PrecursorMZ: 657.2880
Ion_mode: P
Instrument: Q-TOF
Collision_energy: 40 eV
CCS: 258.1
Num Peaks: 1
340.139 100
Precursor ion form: [2M+Na]+. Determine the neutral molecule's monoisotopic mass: 317.1488. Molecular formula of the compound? C15H19N5O3. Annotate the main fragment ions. 340.139 C15H19N5NaO3+.
